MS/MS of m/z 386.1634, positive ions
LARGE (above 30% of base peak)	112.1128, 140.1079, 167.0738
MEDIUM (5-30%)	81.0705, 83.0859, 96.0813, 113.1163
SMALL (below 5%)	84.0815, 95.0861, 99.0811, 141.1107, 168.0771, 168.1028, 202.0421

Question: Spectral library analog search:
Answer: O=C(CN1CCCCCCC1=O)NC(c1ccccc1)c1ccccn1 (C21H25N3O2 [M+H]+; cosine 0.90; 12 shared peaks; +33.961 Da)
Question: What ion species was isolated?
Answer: [M+H]+
Question: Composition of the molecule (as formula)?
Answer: C21H24ClN3O2
Question: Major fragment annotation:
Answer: 167.0738 C12H9N+; 140.1079 C8H14NO+; 112.1128 C7H14N+; 96.0813 C6H10N+; 81.0705 C6H9+
Question: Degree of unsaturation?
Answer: 11
Question: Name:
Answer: N-[(3-chlorophenyl)(pyridin-2-yl)methyl]-2-(2-oxoazocan-1-yl)acetamide
Question: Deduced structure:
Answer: O=C(CN1CCCCCCC1=O)NC(c1cccc(Cl)c1)c1ccccn1
Question: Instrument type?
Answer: Bruker timsTOF Pro 2
Question: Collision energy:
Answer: 60 eV
Question: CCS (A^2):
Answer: 193.0
